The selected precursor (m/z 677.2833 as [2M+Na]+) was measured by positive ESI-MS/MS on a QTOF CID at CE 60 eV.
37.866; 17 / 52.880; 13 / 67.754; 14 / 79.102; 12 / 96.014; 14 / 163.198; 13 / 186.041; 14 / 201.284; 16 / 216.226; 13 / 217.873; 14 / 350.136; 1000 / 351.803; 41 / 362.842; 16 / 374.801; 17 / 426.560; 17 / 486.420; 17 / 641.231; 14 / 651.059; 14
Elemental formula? C19H21NO4
